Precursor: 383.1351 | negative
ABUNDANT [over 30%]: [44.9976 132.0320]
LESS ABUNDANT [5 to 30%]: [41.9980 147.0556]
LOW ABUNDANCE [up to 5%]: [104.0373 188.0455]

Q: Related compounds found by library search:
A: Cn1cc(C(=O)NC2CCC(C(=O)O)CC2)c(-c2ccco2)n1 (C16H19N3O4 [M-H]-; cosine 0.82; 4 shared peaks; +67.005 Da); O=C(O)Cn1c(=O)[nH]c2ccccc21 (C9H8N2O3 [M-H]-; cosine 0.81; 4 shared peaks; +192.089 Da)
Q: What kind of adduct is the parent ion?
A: [M+HCOO]-
Q: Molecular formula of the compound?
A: C18H18N4O3
Q: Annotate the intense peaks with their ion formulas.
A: 147.0556 C8H7N2O-, 132.0320 C7H4N2O-, 41.9980 CNO-
Q: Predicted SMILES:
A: COc1ccn2ncc(C(=O)NC(Cc3ccccc3)C(N)=O)c2c1
Q: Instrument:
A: Orbitrap ID-X
Q: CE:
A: NCE 60
